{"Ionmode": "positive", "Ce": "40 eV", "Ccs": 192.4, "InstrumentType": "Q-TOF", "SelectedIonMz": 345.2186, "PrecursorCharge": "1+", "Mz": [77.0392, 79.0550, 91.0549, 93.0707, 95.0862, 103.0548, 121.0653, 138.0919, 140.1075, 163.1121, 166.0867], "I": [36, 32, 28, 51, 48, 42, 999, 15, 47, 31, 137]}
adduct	[M+H]+
neutral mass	344.2100
formula	C20H28N2O3
precursor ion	C20H29N2O3+
diagnostic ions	91.0549 = benzyl/tropylium, 77.0392 = phenyl
groups	urea, benzene ring, pyrrolidine
smiles	CC(C)Oc1ccc(C(C)NC(=O)N2CC3C4CCC(O4)C3C2)cc1
name	N-{1-[4-(propan-2-yloxy)phenyl]ethyl}-10-oxa-4-azatricyclo[5.2.1.0,2,6]decane-4-carboxamide
